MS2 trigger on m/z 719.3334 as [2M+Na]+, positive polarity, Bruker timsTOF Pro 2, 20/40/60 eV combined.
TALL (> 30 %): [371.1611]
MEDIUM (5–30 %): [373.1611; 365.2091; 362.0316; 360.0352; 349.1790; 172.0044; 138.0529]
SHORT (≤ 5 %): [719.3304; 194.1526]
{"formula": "C15H28N2O5S", "fragments": "371.1611 C15H28N2NaO5S+, 194.1526 C10H21NNaO+, 172.0044 C4H7NNaO3S+, 138.0529 C5H9NNaO2+", "rdbe": "3", "groups": "carboxylic acid, sulfonamide, pyrrolidine", "smiles": "CC(C)(C)C1OCCCC1CNS(=O)(=O)N1CCCC1C(=O)O", "name": "1-{[(2-tert-butyloxan-3-yl)methyl]sulfamoyl}pyrrolidine-2-carboxylic acid"}
